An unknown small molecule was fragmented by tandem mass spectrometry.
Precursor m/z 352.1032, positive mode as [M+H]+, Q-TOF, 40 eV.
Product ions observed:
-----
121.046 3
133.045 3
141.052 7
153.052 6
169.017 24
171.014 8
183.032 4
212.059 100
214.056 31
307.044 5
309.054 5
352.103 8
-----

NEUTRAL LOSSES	C2H7N (dimethylamine or ethylamine) to 307.044
FORMULA	C17H16ClF2N3O
SMILES	c12c(F)ccc(F)c1CCN(c1ncc(C(=O)N(C)C)cc1Cl)C2
